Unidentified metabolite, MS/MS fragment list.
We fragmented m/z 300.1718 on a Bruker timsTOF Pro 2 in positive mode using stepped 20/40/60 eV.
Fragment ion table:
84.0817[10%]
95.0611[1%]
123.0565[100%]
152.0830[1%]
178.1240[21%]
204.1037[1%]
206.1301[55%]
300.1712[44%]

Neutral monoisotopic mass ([M+H]+): 300.1718 - 1.0073 = 299.1645 Da
Taking C17H21N3O2 from the 22 candidates at 10 ppm (+3.8 ppm error, RDBE 9).
Assign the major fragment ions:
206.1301 C11H16N3O+, loss of C6H6O
178.1240 C11H16NO+, loss of C6H6N2O
123.0565 C6H7N2O+, loss of C11H15NO
84.0817 C5H10N+, loss of C12H12N2O2
So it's Cc1[nH]nc(C(=O)N2CCCC2COc2ccccc2)c1C, which fits C17H21N3O2.
